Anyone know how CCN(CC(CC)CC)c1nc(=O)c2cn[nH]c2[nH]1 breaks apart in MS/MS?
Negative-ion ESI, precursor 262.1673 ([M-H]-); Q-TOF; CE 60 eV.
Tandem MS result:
peaks:
  - {mass_to_charge: 133.0158, rel: 100, ion: "C5HN4O-"}
  - {mass_to_charge: 162.0428, rel: 69, ion: "C6H4N5O-"}
  - {mass_to_charge: 106.0275, rel: 51}
  - {mass_to_charge: 106.0168, rel: 37}
  - {mass_to_charge: 125.1085, rel: 37}
  - {mass_to_charge: 108.0200, rel: 26}
  - {mass_to_charge: 135.0311, rel: 21, ion: "C5H3N4O-"}
  - {mass_to_charge: 150.0406, rel: 16, ion: "C5H4N5O-"}
  - {mass_to_charge: 92.0248, rel: 13}
  - {mass_to_charge: 65.9989, rel: 11}
  - {mass_to_charge: 94.0400, rel: 10}
  - {mass_to_charge: 132.0203, rel: 9}
